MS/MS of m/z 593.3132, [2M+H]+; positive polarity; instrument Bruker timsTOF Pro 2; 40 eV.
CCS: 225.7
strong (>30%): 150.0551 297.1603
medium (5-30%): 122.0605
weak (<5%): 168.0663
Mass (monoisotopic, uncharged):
296.1525
What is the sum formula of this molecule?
C18H20N2O2
Top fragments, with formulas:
297.1603 C18H21N2O2+; 150.0551 C8H8NO2+; 122.0605 C7H8NO+
Sum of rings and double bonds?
10
Functional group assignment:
amide, benzene ring, pyridine
Proposed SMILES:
CCOc1cccnc1C(=O)N1CCc2cc(C)c(C)cc21
